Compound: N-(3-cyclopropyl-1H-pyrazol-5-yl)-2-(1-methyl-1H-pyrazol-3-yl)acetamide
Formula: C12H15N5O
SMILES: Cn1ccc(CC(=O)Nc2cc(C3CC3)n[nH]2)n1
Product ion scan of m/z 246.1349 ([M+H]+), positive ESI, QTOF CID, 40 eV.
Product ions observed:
80.050 4 C5H6N+
83.049 5
84.056 2 C3H6N3+
95.061 100 C5H7N2+
96.058 20 C4H6N3+
107.061 5 C6H7N2+
123.056 8 C6H7N2O+
124.087 68 C6H10N3+
Collision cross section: 159.0
